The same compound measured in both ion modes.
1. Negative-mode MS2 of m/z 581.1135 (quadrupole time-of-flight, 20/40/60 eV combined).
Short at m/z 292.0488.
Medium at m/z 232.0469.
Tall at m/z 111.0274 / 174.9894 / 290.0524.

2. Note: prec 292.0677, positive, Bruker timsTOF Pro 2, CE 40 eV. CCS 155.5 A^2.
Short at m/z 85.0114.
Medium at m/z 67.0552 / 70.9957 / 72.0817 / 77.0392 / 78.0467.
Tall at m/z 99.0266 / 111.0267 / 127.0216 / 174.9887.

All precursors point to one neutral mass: 291.0604 from 581.1135 as [2M-H]-; 291.0604 from 292.0677 as [M+H]+.
Composition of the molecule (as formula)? C11H17NO4S2. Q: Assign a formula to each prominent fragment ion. from the [M+H]+ precursor, 174.9887 C6H7O2S2+; 111.0267 C6H7S+; 99.0266 C5H7S+; 72.0817 C4H10N+. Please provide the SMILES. c1(C)cc(C)sc1S(=O)(=O)N(CC(=O)O)C(C)C.
